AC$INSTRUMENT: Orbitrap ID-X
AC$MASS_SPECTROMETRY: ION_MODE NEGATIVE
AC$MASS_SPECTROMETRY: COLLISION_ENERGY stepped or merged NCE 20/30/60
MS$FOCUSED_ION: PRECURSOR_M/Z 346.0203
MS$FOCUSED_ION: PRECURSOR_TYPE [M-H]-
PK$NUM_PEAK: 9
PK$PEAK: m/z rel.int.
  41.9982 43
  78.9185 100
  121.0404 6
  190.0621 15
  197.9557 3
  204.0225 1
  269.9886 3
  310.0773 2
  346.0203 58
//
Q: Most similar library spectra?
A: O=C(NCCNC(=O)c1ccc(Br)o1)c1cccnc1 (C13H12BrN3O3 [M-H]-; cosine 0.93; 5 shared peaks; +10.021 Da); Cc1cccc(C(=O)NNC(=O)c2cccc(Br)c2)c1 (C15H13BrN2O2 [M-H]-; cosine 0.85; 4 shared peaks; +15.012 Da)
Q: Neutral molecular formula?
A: C15H14BrN3O2
Q: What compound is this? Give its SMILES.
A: O=C(NCCNC(=O)c1ccccc1Br)c1ccncc1
